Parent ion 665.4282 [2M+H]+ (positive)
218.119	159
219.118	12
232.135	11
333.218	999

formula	C19H28N2O3
fragments	333.218 C19H29N2O3+; 218.119 C13H16NO2+
rdbe	7
groups	amide, alcohol, tertiary amine, benzene ring, morpholine, pyrrolidine
smiles	CC1CN(Cc2ccc(C(=O)N3CCCC3CO)cc2)CC(C)O1
instrument	Bruker timsTOF Pro 2
collision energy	40 eV
ccs	264.0
